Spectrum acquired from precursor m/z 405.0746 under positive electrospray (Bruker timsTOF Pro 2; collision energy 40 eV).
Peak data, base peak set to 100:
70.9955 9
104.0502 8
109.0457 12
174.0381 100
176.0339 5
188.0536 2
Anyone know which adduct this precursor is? [M+H]+. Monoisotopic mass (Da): 404.0665. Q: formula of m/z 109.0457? C7H6F+. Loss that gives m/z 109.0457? C12H12N2O3S2. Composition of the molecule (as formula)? C19H17FN2O3S2. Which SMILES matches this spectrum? c1ccc(CNC(=O)CS(=O)(=O)Cc2csc(-c3ccccc3)n2)c(F)c1. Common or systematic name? N-[(2-fluorophenyl)methyl]-2-[(2-phenyl-1,3-thiazol-4-yl)methanesulfonyl]acetamide.
